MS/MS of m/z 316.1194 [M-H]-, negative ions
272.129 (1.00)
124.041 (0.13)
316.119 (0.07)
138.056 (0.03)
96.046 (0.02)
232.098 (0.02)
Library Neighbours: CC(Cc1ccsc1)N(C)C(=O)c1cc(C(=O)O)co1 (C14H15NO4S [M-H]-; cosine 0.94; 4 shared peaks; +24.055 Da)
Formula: C17H19NO5
Fragments: 272.129 C16H18NO3-, 124.041 C6H6NO2-
Neutral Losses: CO2 (carbon dioxide) to 272.129
Smiles: COc1ccccc1CC(C)N(C)C(=O)c1cc(C(=O)O)co1
Instrument: Bruker timsTOF Pro 2
Collision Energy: 20 eV
Ccs: 175.6
